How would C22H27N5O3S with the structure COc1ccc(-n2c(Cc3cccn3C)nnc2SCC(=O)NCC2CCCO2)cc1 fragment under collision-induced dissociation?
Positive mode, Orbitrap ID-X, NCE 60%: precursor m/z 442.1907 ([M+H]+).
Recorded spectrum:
94.0646, 1.00 = C6H8N+ / 119.0598, 0.09 / 106.0646, 0.07 = C7H8N+ / 341.1063, 0.05 = C17H17N4O2S+ / 232.0537, 0.03 = C11H10N3OS+ / 180.0586, 0.03 = C8H10N3S+ / 120.0802, 0.03
